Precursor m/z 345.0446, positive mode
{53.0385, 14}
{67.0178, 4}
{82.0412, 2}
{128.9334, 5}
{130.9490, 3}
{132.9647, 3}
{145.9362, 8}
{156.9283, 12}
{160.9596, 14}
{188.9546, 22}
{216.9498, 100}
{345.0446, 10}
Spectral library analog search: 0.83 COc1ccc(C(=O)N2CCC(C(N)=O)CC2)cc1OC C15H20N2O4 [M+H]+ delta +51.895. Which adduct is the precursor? [M+H]+. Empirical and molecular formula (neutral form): C13H17BrN2O4. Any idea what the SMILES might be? COC(=O)c1cc(Br)oc1CN1CCN(C(C)=O)CC1. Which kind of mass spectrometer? Orbitrap ID-X. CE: stepped or merged NCE 20/30/60.
